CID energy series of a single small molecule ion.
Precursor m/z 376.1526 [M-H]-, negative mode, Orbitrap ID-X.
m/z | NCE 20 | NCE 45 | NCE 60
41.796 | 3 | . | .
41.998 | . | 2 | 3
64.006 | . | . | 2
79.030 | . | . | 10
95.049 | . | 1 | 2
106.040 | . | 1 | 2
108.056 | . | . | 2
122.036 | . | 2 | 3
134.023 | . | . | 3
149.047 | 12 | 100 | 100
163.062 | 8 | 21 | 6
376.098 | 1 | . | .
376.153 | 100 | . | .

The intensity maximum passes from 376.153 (C19H18N7O2-) at low energy to 149.047 (C6H5N4O-) at high energy.
- Give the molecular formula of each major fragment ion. 163.062 C7H7N4O-; 149.047 C6H5N4O-
- Which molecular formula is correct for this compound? C19H19N7O2
- Connectivity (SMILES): c1ccccc1Cn1nc(C)cc1NC(=O)Cn1cnc2c(cnn2C)c1=O
